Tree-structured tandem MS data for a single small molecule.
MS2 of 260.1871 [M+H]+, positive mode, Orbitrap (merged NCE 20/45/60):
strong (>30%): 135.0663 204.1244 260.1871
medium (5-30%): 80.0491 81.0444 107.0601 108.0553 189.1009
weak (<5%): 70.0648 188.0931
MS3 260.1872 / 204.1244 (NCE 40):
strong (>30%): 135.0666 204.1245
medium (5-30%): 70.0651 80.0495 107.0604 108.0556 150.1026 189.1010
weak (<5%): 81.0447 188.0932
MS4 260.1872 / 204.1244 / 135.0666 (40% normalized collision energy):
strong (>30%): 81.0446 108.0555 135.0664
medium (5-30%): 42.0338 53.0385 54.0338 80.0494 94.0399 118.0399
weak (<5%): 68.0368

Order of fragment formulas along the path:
C14H22N5+, minus C4H8 gives C10H14N5+
FORMULA: C14H21N5
SMILES: CC(C)c1nccc(Nc2cnn(C(C)(C)C)c2)n1
